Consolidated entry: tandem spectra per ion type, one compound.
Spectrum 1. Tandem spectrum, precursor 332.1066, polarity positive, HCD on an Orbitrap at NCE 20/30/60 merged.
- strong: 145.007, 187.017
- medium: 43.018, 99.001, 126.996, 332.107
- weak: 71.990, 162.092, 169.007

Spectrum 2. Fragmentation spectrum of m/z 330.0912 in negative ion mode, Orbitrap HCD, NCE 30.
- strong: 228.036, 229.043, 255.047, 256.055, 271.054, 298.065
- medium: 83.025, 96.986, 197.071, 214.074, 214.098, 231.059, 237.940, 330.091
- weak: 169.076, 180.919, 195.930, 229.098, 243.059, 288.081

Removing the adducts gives 331.0993 from 332.1066 as [M+H]+; 331.0985 from 330.0912 as [M-H]-.
Formula: C16H17N3O3S
Fragments: from the [M-H]- precursor, 298.065 C15H12N3O2S-, 271.054 C14H11N2O2S-, 256.055 C13H10N3OS-, 229.043 C12H9N2OS-, 228.036 C12H8N2OS-
Smiles: C1Cc2cccc(OC)c2N(C(=O)c2csc(NC(C)=O)n2)C1
